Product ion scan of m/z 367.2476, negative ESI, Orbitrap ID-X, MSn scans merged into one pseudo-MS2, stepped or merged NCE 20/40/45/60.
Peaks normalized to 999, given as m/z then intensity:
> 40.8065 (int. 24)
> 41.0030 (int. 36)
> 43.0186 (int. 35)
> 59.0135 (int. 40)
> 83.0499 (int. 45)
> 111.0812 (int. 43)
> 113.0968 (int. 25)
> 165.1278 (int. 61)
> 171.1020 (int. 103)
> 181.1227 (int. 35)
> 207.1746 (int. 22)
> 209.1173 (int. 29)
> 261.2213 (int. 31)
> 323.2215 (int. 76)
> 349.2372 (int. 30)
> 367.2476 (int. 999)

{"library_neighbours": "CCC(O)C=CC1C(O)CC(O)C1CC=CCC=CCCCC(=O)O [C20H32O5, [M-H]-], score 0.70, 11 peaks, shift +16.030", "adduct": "[M-H]-", "formula": "C21H36O5", "precursor_ion": "C21H35O5-", "fragments": "323.2215 C19H31O4-, 181.1227 C11H17O2-, 171.1020 C9H15O3-, 165.1278 C11H17O-, 111.0812 C7H11O-, 83.0499 C5H7O-, 59.0135 C2H3O2-, 41.0030 C2HO-", "diagnostic_ions": "59.0135 = acetate or sugar cross-ring ion", "smiles": "CCCCCC(C)(O)C=CC1C(O)CC(O)C1CC=CCCCC(=O)O", "name": "Carboprost"}
